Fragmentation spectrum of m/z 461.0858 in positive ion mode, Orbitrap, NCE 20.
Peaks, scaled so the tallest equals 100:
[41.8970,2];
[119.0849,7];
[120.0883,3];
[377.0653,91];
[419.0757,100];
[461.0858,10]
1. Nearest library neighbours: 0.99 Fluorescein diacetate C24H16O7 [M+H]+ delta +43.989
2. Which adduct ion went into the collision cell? [M+H]+
3. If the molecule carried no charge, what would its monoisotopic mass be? 460.0794
4. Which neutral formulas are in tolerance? C13H22ClF4N2O7P (-0.9 ppm), C26H15ClF2N2O2 (-1.1 ppm), C10H14F6N6O8 (+1.7 ppm), C25H16O9 (-2.0 ppm), C24H14F2N4O2S (-4.4 ppm); 212 CHNOPSFCl formulas within 5 ppm
5. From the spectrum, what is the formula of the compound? C25H16O9
6. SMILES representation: c12ccc(C(=O)O)cc1C(=O)OC21c2ccc(OC(C)=O)cc2Oc2cc(OC(C)=O)ccc21
7. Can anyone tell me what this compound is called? 5-Carboxyfluorescein diacetate
